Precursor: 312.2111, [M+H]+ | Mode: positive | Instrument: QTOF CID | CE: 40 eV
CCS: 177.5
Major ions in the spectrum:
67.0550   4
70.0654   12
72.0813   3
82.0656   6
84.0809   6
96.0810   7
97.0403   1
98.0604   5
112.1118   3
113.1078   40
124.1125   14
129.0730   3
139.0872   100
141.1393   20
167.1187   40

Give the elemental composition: C16H29N3OS
What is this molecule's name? N-[3-(ethylsulfanyl)cyclopentyl]-[1,3'-bipyrrolidine]-1'-carboxamide
Molecular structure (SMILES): CCSC1CCC(NC(=O)N2CCC(N3CCCC3)C2)C1
